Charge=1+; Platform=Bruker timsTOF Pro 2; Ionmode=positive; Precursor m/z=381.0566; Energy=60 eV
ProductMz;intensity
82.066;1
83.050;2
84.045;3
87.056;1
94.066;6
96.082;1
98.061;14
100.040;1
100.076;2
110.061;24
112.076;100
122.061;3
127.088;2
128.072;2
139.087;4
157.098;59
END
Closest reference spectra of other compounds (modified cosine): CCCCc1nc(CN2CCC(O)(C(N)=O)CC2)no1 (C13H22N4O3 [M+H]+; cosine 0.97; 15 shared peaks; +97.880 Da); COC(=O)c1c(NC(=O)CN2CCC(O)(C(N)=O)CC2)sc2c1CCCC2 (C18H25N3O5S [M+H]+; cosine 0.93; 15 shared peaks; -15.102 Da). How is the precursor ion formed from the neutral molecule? [M+H]+. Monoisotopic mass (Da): 380.0484. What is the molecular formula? C15H17BrN4O3. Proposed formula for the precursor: C15H18BrN4O3+. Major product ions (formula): 157.098 C7H13N2O2+; 112.076 C6H10NO+; 110.061 C6H8NO+. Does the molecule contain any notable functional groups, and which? amide; alcohol; tertiary amine; benzene ring; piperidine; aryl bromide. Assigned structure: c1(Br)ccccc1-c1nnc(CN2CCC(O)(C(N)=O)CC2)o1.
